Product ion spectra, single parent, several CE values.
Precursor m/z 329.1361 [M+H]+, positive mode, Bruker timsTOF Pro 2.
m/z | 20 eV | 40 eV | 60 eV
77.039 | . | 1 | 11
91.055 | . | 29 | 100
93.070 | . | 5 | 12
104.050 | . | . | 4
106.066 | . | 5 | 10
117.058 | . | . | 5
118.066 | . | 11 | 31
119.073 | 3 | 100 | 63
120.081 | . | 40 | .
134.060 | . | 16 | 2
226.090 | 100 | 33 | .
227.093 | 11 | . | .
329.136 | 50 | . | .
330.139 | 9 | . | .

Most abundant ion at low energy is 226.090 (C11H16NO2S+); at high energy it is 91.055 (C7H7+).
{"fragments": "226.090 C11H16NO2S+, 120.081 C8H10N+, 119.073 C8H9N+, 118.066 C8H8N+, 93.070 C7H9+, 91.055 C7H7+, 77.039 C6H5+", "formula": "C15H24N2O2S2", "smiles": "CCCS(=O)(=O)Nc1cc(CN2CCSCC2)ccc1C"}
